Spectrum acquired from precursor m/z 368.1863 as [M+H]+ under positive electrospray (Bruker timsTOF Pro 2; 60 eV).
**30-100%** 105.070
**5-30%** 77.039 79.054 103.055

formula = C22H25NO4
smiles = Cc1ccccc1COC(C)C(=O)N1CC(C(=O)O)C(c2ccccc2)C1
